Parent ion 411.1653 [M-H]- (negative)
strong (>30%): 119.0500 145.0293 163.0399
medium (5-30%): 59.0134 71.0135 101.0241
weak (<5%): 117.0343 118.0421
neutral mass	412.1733
formula	C20H28O9
fragments	163.0399 C9H7O3-, 145.0293 C9H5O2-, 119.0500 C8H7O-, 101.0241 C4H5O3-, 59.0134 C2H3O2-
smiles	CC(CC(C)OC1OC(CO)C(O)C(O)C1O)OC(=O)C=Cc1ccc(O)cc1
reported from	Vaccinium myrtillus
instrument	Orbitrap ID-X
collision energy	NCE 45%
